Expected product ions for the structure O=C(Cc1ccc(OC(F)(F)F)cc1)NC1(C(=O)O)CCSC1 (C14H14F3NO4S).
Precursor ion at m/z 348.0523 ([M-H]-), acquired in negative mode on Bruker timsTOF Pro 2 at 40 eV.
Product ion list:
- up to 5%: 132.0217
- 5 to 30%: 201.0179
- over 30%: 84.9912; 175.0385; 146.0285; 102.0390
